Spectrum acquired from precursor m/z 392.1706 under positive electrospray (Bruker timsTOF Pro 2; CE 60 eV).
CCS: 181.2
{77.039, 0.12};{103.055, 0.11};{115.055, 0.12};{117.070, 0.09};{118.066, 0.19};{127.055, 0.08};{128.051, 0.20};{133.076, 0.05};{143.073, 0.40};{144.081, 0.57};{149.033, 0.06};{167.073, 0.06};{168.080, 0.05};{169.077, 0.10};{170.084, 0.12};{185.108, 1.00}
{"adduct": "[M+H]+", "neutral_mass": "391.1620", "formula": "C19H20F3N5O", "rdbe": "11", "smiles": "Cc1nn(-c2ccccc2)c(C)c1CN(C)C(=O)Cn1ccc(C(F)(F)F)n1"}
